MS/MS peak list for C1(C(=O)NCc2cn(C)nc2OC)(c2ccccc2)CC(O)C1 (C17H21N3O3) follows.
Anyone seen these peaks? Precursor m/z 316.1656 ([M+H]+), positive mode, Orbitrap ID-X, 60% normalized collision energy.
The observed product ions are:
s above 30% of base peak: 113.071 125.071
m 5-30%: 54.046 56.049 68.049 97.076 98.047
w below 5%: 42.034 70.065 82.041 84.044 98.060
